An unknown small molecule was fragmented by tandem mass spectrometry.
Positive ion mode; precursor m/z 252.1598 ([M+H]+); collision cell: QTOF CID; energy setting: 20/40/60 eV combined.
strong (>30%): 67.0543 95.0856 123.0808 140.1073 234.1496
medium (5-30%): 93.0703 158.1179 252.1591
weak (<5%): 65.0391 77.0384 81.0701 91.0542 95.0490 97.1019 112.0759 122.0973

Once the [M+H]+ adduct is accounted for, M = 252.1598 - 1.0073 = 251.1525 Da.
Mass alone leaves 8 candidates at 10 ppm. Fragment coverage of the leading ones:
C7H21N7OS -1.2 ppm, 44%
C14H21NO3 +1.5 ppm, 99%
C8H22N5O2P +5.6 ppm, 49%
C7H18FN7O2 +7.7 ppm, 55%
C12H18FN5 -8.4 ppm, 30%
The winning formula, C14H21NO3, shows a +1.5 ppm deviation and RDBE 5.
Top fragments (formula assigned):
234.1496 C14H20NO2+, loss of water (H2O)
158.1179 C8H16NO2+, loss of C6H6O
140.1073 C8H14NO+, loss of C6H8O2
123.0808 C8H11O+, loss of C6H11NO2
95.0856 C7H11+, loss of C7H11NO3
95.0490 C6H7O+, loss of C8H15NO2
93.0703 C7H9+, loss of C7H13NO3
67.0543 C5H7+, loss of C9H15NO3
65.0391 C5H5+, loss of C9H17NO3
Portions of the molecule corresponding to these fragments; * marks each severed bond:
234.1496 *C(=O)C1CCCCCC1NC(=O)C1CC=CC1
158.1179 *NC1CCCCCC1C(=O)O
123.0808 *C(=O)C1CCCCCC1*
95.0856 *C1CCCCCC1*
These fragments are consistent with 2-(cyclopent-3-ene-1-amido)cycloheptane-1-carboxylic acid, C14H21NO3 (O=C(NC1CCCCCC1C(=O)O)C1CC=CC1).
